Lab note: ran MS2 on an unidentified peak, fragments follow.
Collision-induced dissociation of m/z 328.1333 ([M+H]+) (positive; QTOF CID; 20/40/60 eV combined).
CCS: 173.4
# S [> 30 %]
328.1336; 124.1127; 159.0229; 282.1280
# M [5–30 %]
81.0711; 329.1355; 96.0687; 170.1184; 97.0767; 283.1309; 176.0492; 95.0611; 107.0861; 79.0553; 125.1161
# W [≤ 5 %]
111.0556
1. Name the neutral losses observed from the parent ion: CH2O2 (formic acid (or H2O + CO)) to 282.1280
2. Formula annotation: C14H21N3O4S
3. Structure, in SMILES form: Cc1n[nH]c(C)c1S(=O)(=O)N1C(C(=O)O)CC2CCCCC21
